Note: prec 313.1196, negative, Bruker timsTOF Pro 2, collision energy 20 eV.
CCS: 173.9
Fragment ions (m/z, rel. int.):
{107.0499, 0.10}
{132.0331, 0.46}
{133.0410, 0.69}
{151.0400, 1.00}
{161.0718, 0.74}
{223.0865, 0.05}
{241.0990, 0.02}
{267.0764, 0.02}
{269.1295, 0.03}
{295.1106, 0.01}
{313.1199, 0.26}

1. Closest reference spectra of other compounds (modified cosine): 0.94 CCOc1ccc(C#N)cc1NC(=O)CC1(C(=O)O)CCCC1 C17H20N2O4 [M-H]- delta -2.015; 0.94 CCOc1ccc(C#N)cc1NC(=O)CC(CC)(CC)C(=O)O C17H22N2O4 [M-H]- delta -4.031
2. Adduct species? [M-H]-
3. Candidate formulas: C17H18N2O4 (+0.7 ppm), C10H15FN8O3 (+5.6 ppm), C15H15FN6O (-7.2 ppm), C9H19FN4O7 (+9.9 ppm); 50 CHNOPSFCl formulas within 10 ppm
4. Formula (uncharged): C17H18N2O4
5. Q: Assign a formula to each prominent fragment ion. 161.0718 C9H9N2O-; 151.0400 C8H7O3-; 133.0410 C7H5N2O-
6. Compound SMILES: C1(C(=O)O)CC=CCC1C(=O)Nc1cc(C#N)ccc1OCC
